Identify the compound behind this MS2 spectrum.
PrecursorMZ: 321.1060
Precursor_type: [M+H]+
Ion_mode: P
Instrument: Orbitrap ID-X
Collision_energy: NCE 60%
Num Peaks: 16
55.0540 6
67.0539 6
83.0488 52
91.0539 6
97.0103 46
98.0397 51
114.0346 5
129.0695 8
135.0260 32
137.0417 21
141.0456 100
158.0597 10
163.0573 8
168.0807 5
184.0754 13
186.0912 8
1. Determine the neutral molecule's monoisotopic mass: 320.0995
2. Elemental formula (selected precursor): C16H18FN2O2S+
3. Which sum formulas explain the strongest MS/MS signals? 141.0456 C6H6FN2O+, 98.0397 C5H5FN+, 83.0488 C5H7O+
4. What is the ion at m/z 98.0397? C5H5FN+
5. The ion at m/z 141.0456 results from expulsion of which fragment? C10H12OS
6. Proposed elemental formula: C16H17FN2O2S
7. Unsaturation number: 9
8. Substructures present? amide, pyridine, thiophene, aryl fluoride
9. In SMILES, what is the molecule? O=C(NC(c1cccs1)C1CCOCC1)c1cncc(F)c1
